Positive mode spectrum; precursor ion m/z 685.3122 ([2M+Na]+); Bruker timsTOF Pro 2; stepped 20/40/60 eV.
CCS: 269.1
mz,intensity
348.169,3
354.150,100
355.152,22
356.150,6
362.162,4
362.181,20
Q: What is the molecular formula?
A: C19H25NO2S
